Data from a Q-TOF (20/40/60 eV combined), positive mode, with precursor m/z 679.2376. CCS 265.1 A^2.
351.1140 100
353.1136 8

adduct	[2M+Na]+
formula	C18H20N2O2S
precursor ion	C36H40N4NaO4S2+
